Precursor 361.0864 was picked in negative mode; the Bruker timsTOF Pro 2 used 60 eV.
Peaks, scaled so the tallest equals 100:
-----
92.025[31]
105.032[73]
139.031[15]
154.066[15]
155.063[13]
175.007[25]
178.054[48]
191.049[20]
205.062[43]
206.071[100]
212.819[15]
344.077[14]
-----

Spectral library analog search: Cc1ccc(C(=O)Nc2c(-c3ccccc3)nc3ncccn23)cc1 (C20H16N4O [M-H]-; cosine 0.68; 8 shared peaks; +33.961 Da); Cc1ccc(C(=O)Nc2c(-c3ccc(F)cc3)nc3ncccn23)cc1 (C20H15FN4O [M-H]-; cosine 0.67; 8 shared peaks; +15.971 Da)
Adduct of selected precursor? [M-H]-
Which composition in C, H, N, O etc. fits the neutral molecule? C20H15ClN4O
Product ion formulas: 178.054 C12H6N2-
Single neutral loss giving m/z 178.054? C8H8ClN2O
What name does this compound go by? N-[2-(4-chlorophenyl)imidazo[1,2-a]pyrimidin-3-yl]-4-methylbenzamide
Enter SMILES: Cc1ccc(C(=O)Nc2c(-c3ccc(Cl)cc3)nc3ncccn23)cc1
